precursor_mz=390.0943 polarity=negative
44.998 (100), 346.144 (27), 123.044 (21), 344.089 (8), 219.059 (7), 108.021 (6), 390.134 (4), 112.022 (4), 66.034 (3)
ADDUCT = [M+HCOO]-
NEUTRAL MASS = 345.0970
CANDIDATE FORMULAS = C14H17F2N3O3S (+0.7 ppm), C17H19N3OS2 (-2.5 ppm), C10H24N3O4PS2 (+4.4 ppm); 40 CHNOPSFCl formulas within 5 ppm
FORMULA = C17H19N3OS2
PRECURSOR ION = C18H20N3O3S2-
NAME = EiM08-39271
SMILES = Cc1csc(CCNC(=O)CC(c2ccsc2)n2cccc2)n1
INSTRUMENT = Orbitrap ID-X
COLLISION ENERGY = merged NCE 15/20/60
